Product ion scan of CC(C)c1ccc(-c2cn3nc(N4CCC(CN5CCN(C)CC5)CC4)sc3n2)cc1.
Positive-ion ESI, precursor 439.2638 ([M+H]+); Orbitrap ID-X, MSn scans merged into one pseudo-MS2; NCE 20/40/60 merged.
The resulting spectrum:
70.065; 158 "C4H8N+" | 89.038; 348 | 90.046; 262 | 91.054; 92 "C7H7+" | 113.107; 127 "C6H13N2+" | 115.054; 114 | 117.057; 712 | 117.070; 522 "C9H9+" | 123.091; 352 "C7H11N2+" | 148.021; 290 | 174.037; 94 | 175.032; 399 | 175.045; 384 | 190.068; 999 | 217.080; 122 | 439.265; 98 "C24H35N6S+"
